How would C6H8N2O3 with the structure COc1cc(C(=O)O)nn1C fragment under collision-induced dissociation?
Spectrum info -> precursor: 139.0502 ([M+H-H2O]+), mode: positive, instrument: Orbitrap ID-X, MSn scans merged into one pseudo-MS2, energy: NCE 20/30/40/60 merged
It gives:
43.0290 21
53.0133 29
81.0444 15 = C4H5N2+
86.0033 26
96.0316 26 = C4H4N2O+
124.0265 57 = C5H4N2O2+
139.0500 100 = C6H7N2O2+
